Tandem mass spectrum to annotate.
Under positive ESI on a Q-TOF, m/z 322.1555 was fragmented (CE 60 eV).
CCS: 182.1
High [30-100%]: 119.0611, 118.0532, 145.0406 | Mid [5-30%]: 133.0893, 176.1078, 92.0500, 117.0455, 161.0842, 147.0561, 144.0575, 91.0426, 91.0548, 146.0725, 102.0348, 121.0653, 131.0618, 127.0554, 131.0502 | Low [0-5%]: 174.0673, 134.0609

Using [M+H]+, the arithmetic 322.1555 - 1.0073 gives 321.1482 Da for M.
Accurate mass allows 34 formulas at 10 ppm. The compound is C19H19N3O2 (+1.5 ppm, 12 rings plus double bonds).
Fragment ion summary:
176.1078 C11H14NO+, loss of C8H6N2O
145.0406 C8H5N2O+, loss of C11H15NO
133.0893 C9H11N+, loss of C10H9N2O2
119.0611 C7H7N2+, loss of C12H13NO2
118.0532 C7H6N2+, loss of C12H14NO2
Everything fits COc1ccc(C2CCCN2C(=O)c2c[nH]c3ncccc23)cc1, a C19H19N3O2 molecule.
